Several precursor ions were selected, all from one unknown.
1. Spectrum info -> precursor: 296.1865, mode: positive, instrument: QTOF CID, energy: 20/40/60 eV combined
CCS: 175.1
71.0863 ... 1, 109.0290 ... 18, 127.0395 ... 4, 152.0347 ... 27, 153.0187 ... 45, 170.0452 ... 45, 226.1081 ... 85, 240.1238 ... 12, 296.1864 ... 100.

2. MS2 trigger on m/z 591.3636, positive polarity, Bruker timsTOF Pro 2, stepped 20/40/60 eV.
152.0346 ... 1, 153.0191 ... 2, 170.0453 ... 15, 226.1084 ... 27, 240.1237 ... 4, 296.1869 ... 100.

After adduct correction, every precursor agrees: 295.1792 from 296.1865 as [M+H]+; 295.1782 from 591.3636 as [2M+H]+.
{"formula": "C16H25NO4", "fragments": "from the [M+H]+ precursor, 226.1081 C11H16NO4+; 170.0452 C7H8NO4+; 153.0187 C7H5O4+; 152.0347 C7H6NO3+; 109.0290 C6H5O2+", "smiles": "Cc1cc(C(=O)N(CC(C)C)CC(C)(C)C)oc1C(=O)O", "name": "5-[(2,2-dimethylpropyl)(2-methylpropyl)carbamoyl]-3-methylfuran-2-carboxylic acid"}
